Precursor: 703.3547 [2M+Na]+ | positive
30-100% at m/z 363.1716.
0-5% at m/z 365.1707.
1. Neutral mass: 340.1821
2. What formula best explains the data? C17H28N2O3S
3. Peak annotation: 363.1716 C17H28N2NaO3S+
4. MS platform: Bruker timsTOF Pro 2
5. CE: 20 eV
6. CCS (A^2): 260.9
